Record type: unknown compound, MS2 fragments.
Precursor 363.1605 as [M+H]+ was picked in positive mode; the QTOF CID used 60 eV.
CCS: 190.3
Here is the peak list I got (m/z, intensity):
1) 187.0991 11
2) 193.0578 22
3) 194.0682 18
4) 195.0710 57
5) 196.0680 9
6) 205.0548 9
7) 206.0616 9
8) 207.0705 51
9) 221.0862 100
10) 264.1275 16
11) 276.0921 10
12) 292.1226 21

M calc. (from [M+H]+): 363.1605 - 1.0073 = 362.1532 Da
Mass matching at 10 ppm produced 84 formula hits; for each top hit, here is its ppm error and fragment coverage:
C11H17F3N10O -1.8 ppm, 97%
C16H22N6O2S +2.0 ppm, 97%
C14H24FN4O4P +3.6 ppm, 97%
C11H23ClN10S +4.4 ppm, 97%
C13H20F2N6O4 +5.0 ppm, 91%
Fragment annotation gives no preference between C16H22N6O2S and C11H17F3N10O; C16H22N6O2S is the formula (+2.0 ppm, RDBE 9).
Identify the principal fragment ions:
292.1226 C13H18N5OS+, loss of C3H5NO
276.0921 C12H14N5OS+, loss of C4H9NO
264.1275 C12H18N5S+, loss of C4H5NO2
221.0862 C10H13N4S+, loss of C6H10N2O2
207.0705 C9H11N4S+, loss of C7H12N2O2
195.0710 C8H11N4S+, loss of C8H12N2O2
187.0991 C10H11N4+, loss of C6H12N2O2S
Hence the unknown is N1(c2nc3c(c(N4CCNC(=O)C4C)n2)SCC3)CCNC(=O)C1C, corresponding to C16H22N6O2S.
